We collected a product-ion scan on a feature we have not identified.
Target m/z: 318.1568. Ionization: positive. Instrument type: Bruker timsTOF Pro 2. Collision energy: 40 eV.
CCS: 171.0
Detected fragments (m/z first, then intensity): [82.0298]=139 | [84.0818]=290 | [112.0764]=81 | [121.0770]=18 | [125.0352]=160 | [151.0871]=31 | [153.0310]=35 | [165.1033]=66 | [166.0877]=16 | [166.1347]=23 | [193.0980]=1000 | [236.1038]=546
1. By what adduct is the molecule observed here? [M+H]+
2. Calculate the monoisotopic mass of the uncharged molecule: 317.1488
3. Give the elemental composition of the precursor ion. C15H20N5O3+
4. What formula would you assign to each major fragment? 236.1038 C11H14N3O3+; 125.0352 C5H5N2O2+; 84.0818 C5H10N+
5. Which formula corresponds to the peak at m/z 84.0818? C5H10N+
6. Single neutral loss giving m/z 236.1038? C4H6N2
7. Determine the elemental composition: C15H19N5O3
8. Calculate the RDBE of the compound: 9
9. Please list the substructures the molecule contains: amide; pyrrolidine; pyrazole; pyrimidine
10. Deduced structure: Cc1cnn(CC2CCCN2C(=O)Cn2ccc(=O)[nH]c2=O)c1
